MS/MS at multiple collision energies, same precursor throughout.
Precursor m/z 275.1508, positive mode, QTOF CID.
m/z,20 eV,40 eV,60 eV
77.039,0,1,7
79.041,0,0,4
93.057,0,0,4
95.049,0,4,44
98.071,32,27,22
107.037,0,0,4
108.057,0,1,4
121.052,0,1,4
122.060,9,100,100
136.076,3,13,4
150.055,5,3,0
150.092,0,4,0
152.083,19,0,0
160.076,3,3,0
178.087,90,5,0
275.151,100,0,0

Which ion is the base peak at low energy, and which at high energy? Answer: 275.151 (C14H19N4O2+) and 122.060 (C7H8NO+), respectively.
ADDUCT	[M+H]+
FRAGMENTS	178.087 C10H12NO2+; 152.083 C7H10N3O+; 136.076 C8H10NO+; 122.060 C7H8NO+; 98.071 C4H8N3+; 95.049 C6H7O+
FORMULA	C14H18N4O2
SMILES	C(=O)(CCn1nc(C)nc1C)Nc1ccc(OC)cc1
